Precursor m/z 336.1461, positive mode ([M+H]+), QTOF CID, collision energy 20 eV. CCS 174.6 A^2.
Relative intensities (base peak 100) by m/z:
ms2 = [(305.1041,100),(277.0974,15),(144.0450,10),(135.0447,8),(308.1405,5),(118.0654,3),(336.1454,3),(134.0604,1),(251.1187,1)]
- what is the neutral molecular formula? C18H17N5O2
- Unsaturation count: 13
- Structure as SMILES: CNC(=O)c1ccc(NC(=O)c2cccc(-n3ccnn3)c2)c(C)c1
